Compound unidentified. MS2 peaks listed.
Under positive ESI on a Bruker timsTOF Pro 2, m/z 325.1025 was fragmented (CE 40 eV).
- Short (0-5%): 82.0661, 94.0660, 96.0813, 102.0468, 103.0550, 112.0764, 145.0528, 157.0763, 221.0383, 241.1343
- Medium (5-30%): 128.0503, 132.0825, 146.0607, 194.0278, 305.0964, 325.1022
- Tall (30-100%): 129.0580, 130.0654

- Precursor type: [M+H]+
- Identify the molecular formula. C15H17FN2O3S
- Assigned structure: c1ccc2c(S(=O)(=O)N3CCCC(F)(CO)C3)cccc2n1
